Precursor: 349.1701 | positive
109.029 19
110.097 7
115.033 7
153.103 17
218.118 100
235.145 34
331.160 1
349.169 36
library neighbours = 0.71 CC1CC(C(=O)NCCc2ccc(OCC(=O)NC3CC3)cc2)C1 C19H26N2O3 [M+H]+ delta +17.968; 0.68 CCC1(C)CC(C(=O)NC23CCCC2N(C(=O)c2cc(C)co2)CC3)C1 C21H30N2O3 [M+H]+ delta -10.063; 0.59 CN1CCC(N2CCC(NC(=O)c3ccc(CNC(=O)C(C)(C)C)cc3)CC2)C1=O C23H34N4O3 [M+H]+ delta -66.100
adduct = [M+H]+
neutral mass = 348.1620
formula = C17H24N4O2S
fragments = 235.145 C13H19N2O2+, 218.118 C13H16NO2+, 109.029 C6H5O2+
rdbe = 8
smiles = CC(N)C1CCCN(C(=O)c2ccc(CSc3nccn3C)o2)C1
instrument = Bruker timsTOF Pro 2
collision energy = 20 eV
ccs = 182.8
